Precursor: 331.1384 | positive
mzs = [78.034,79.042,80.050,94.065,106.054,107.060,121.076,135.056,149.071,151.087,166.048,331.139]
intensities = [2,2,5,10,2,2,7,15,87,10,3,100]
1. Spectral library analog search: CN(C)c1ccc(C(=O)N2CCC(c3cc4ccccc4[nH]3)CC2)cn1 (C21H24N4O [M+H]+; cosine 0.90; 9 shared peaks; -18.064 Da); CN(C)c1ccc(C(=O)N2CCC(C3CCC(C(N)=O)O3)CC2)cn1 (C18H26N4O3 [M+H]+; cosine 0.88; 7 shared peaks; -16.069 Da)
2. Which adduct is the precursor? [M+H]+
3. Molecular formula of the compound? C14H17F3N4O2
4. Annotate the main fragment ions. 151.087 C8H11N2O+; 149.071 C8H9N2O+; 135.056 C7H7N2O+; 121.076 C7H9N2+; 80.050 C5H6N+
5. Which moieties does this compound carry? amide; pyridine; pyrrolidine; trifluoromethyl
6. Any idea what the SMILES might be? CN(C)c1ccc(C(=O)N2CC(C(N)=O)C(C(F)(F)F)C2)cn1
7. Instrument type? Bruker timsTOF Pro 2
8. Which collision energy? stepped 20/40/60 eV
9. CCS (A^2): 173.6
